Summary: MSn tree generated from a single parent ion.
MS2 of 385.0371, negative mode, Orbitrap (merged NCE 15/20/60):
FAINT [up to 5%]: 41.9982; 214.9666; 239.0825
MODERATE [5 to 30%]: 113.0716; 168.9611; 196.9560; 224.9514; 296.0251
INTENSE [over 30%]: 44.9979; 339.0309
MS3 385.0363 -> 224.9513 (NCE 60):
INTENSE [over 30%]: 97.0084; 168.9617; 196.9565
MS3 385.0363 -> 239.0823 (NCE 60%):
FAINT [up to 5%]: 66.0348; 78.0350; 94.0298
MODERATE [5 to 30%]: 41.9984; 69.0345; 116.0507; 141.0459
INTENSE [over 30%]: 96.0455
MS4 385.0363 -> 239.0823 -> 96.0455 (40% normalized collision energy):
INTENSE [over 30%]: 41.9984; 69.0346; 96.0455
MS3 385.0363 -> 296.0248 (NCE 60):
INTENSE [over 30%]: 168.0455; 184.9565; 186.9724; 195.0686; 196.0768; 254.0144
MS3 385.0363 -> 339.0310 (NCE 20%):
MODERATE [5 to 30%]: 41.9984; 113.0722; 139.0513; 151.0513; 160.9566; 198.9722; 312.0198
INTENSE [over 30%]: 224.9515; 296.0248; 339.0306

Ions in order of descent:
C16H15Cl2N2O5- -(C6H12N2O3)-> C10H3Cl2O2-
C16H15Cl2N2O5- -(C2H4Cl2O3)-> C14H11N2O2- -(C9H5NO)-> C5H6NO-
C16H15Cl2N2O5- -(C2H3NO3)-> C14H12Cl2NO2-
C16H15Cl2N2O5- -(CH2O2)-> C15H13Cl2N2O3-
- Adduct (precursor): [M+HCOO]-
- Which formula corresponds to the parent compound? C15H14Cl2N2O3
- What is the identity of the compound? (2S)-1-[2-(6,7-dichloro-1-benzofuran-3-yl)acetyl]pyrrolidine-2-carboxamide
- Top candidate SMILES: o1cc(CC(=O)N2CCCC2C(N)=O)c2ccc(Cl)c(Cl)c12
